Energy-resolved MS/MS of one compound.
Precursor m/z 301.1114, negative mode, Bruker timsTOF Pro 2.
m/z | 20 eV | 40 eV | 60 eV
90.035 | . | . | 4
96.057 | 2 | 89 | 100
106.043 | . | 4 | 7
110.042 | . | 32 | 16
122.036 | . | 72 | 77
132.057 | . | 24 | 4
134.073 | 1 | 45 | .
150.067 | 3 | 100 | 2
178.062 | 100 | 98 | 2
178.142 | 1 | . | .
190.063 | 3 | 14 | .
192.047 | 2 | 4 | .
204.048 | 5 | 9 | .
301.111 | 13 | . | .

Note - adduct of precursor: [M-H]-
Product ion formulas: 190.063 C9H8N3O2-; 178.062 C8H8N3O2-; 150.067 C7H8N3O-; 134.073 C7H8N3-; 132.057 C7H6N3-; 122.036 C5H4N3O-; 110.042 C6H5FN-
Which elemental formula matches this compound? C15H15FN4O2
Structure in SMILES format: Cc1cc(NC(=O)C2CC(=O)N(c3ccc(F)cc3)C2)[nH]n1
